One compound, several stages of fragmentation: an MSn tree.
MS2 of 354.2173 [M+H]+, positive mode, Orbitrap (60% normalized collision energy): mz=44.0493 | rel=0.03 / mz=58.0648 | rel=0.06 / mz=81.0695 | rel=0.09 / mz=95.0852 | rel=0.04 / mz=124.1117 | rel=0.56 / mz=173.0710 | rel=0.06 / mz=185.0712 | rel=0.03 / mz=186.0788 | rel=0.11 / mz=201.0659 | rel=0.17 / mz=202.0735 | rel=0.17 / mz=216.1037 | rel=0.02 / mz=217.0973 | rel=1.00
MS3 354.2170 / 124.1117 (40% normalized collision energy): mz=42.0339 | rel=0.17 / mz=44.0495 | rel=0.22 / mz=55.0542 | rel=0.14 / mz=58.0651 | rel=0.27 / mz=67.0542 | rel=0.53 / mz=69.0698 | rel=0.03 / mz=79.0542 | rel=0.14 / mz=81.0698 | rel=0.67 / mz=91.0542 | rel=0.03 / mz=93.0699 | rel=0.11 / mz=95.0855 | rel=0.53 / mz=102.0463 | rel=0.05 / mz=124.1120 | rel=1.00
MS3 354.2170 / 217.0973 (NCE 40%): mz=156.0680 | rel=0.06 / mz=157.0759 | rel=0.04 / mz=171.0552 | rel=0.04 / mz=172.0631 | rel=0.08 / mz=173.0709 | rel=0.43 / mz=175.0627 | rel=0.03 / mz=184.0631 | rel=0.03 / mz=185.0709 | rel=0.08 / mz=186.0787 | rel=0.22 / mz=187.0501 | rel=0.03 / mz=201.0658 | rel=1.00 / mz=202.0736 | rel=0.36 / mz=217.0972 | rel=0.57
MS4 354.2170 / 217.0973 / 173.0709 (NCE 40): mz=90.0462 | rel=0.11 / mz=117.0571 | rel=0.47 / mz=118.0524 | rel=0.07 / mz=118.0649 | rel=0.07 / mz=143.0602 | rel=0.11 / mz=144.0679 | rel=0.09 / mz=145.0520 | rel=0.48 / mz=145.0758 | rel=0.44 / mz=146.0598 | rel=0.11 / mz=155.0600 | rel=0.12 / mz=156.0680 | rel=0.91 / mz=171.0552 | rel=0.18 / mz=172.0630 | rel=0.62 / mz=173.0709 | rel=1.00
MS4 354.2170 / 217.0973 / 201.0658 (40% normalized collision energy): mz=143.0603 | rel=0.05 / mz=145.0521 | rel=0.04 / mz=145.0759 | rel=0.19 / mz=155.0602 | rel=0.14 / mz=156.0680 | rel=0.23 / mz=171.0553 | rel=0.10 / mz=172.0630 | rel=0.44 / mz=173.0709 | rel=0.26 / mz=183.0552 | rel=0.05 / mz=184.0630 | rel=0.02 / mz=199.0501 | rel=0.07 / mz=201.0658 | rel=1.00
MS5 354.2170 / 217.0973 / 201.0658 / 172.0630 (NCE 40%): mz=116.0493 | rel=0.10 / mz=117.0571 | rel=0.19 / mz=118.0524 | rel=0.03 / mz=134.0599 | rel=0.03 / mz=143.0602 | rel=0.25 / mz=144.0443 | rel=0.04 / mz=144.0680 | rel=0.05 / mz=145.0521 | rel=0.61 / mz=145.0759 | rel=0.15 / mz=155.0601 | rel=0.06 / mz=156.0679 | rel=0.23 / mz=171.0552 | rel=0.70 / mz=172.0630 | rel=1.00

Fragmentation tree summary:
C21H28N3O2+, minus C13H14N2O2 gives C8H14N+
C21H28N3O2+, minus C9H15N gives C12H13N2O2+, minus C2H4O gives C10H9N2O+
C21H28N3O2+, minus C9H15N gives C12H13N2O2+, minus CH4 gives C11H9N2O2+, minus CHO gives C10H8N2O+
1. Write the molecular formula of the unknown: C21H27N3O2
2. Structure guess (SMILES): COc1cc2nccc(N3CC(N4CC5CCCC5C4)C3)c2cc1OC
